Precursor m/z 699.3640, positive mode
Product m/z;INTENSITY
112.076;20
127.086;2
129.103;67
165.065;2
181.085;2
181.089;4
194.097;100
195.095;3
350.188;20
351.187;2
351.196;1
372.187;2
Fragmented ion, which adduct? [2M+H]+. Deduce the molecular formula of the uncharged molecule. C21H23N3O2. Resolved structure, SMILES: N(CC(=O)N1CCC(C(N)=O)CC1)c1ccc2c(c1)Cc1ccccc1-2. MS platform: Bruker timsTOF Pro 2. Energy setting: 60 eV. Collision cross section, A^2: 260.3.
